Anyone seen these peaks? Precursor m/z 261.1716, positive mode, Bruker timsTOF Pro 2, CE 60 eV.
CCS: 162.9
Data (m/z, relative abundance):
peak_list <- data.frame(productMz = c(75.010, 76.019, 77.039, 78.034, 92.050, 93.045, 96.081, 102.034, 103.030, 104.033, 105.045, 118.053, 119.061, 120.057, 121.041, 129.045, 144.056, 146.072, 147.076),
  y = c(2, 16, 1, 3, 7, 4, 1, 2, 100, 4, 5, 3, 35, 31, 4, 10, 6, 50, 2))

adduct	[M+H]+
formula	C14H20N4O
smiles	N#Cc1ccc(NCCN2CCC(CO)CC2)nc1
name	6-({2-[4-(hydroxymethyl)piperidin-1-yl]ethyl}amino)pyridine-3-carbonitrile
